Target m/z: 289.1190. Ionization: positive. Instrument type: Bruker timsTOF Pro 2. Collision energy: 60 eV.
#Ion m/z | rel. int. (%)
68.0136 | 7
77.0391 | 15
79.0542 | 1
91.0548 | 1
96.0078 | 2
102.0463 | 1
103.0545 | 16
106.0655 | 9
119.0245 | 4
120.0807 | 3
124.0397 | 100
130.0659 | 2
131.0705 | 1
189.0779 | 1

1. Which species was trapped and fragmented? [M+H]+
2. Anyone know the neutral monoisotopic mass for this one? 288.1110
3. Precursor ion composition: C15H17N2O4+
4. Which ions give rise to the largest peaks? 124.0397 C6H6NO2+, 120.0807 C8H10N+, 119.0245 C6H3N2O+, 106.0655 C7H8N+, 103.0545 C8H7+, 77.0391 C6H5+, 68.0136 C3H2NO+
5. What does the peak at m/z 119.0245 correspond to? C6H3N2O+
6. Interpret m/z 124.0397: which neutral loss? C9H11NO2
7. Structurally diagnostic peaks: 77.0391 = phenyl
8. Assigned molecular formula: C15H16N2O4
9. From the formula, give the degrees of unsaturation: 9
10. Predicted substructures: carboxylic acid, amide, benzene ring
11. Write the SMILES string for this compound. c1(CC)ocnc1C(=O)Nc1cccc(CCC(=O)O)c1
